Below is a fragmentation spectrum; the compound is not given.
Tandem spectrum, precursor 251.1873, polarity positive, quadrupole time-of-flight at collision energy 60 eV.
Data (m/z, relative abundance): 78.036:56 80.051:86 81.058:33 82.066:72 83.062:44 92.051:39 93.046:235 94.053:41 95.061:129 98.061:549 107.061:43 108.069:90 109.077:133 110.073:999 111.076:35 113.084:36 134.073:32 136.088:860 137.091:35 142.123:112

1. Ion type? [M+H]+
2. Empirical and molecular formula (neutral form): C13H22N4O
3. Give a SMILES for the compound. N(CCNC(=O)C(CC)CC)c1ccc(C)nn1
